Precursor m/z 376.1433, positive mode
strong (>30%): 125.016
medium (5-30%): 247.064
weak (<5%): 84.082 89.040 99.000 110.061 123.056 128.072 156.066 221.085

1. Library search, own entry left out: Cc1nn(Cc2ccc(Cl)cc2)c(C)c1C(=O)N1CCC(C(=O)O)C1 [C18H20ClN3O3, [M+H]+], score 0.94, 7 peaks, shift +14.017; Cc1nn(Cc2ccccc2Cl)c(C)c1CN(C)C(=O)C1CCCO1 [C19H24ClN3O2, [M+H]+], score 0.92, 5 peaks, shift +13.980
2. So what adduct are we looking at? [M+H]+
3. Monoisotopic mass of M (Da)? 375.1350
4. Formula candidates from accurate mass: C19H22ClN3O3 (+2.8 ppm), C12H19ClFN9O2 (+6.9 ppm), C17H21ClF3N3O (+9.3 ppm), C11H21ClF3N7O2 (-9.9 ppm); 98 CHNOPSFCl formulas within 10 ppm
5. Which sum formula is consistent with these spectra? C19H22ClN3O3
6. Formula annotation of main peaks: 247.064 C13H12ClN2O+, 125.016 C7H6Cl+
7. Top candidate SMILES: Cc1nn(Cc2ccccc2Cl)c(C)c1C(=O)N1CCC(C(=O)O)CC1
8. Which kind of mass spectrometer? Bruker timsTOF Pro 2
9. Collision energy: 40 eV
10. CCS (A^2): 191.3
